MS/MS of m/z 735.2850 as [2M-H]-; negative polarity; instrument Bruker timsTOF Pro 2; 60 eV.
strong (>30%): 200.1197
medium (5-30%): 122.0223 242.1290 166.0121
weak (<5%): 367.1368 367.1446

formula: C17H19F3N4O2
groups: amide, benzene ring, piperidine, imidazole, trifluoromethyl
smiles: O=C(CC(=O)N1CCC(c2nc3ccccc3[nH]2)CC1)NCC(F)(F)F
